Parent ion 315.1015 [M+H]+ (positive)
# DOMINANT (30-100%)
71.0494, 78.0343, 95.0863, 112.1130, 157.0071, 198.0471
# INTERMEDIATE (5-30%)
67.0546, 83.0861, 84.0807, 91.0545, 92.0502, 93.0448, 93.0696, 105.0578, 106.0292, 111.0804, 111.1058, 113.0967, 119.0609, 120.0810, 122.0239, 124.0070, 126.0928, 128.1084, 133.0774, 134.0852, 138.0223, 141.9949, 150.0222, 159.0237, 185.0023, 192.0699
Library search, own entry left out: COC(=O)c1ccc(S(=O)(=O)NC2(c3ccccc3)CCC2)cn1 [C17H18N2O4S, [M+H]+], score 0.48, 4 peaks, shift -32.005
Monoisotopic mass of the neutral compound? 314.0936
What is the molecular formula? C13H18N2O5S
Report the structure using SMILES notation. C(C)C(NS(=O)(=O)c1ccc(C(=O)O)nc1)C1CCCO1
Instrument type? Bruker timsTOF Pro 2
CE: 40 eV
CCS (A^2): 168.3
